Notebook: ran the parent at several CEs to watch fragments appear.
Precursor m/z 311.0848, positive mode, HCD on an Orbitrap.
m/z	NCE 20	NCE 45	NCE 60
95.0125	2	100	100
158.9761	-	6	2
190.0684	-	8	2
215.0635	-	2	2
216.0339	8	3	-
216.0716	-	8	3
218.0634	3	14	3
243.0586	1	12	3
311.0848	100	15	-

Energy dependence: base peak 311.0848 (C17H15N2O2S+) at low CE -> 95.0125 (C5H3O2+) at high CE.
{"adduct": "[M+H]+", "fragments": "243.0586 C13H11N2OS+, 95.0125 C5H3O2+", "formula": "C17H14N2O2S", "smiles": "Cn1c2c(sc1=NC(=O)c1ccco1)CCc1ccccc1-2"}
